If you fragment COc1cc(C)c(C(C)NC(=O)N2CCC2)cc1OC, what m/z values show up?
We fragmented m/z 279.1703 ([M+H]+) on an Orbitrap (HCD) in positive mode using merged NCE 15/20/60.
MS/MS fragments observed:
s (above 30% of base peak): 56.0129 [C2H2NO+] / 84.0442 [C4H6NO+] / 127.0864 [C6H11N2O+] / 179.1068 [C11H15O2+] | m (5-30%): 91.0540 [C7H7+] / 121.0646 [C8H9O+] / 149.0596 [C9H9O2+] / 164.0831 [C10H12O2+] | w (below 5%): 41.0385 [C3H5+] / 58.0650 [C3H8N+] / 84.0806 / 115.0540 [C9H7+] / 117.0697 [C9H9+] / 119.0853 [C9H11+] / 133.0647 [C9H9O+] / 135.0803 [C9H11O+] / 147.0803 [C10H11O+] / 148.0882 [C10H12O+]
